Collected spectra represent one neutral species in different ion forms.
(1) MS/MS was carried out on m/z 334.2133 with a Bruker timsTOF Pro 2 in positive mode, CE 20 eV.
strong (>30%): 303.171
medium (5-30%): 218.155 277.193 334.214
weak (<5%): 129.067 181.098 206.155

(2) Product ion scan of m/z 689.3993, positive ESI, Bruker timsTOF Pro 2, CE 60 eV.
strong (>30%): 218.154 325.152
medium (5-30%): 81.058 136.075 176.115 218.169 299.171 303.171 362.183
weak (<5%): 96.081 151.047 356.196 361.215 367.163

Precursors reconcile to 333.2060 from 334.2133 as [M+H]+, 333.2050 from 689.3993 as [2M+Na]+.
Molecular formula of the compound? C18H27N3O3
Exercise: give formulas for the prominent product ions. from the [M+H]+ precursor, 303.171 C17H23N2O3+, 277.193 C16H25N2O2+, 218.155 C14H20NO+, 181.098 C9H13N2O2+
Compound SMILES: CNC(=O)NC(=O)CCN1CCC(Oc2cc(C)ccc2C)CC1
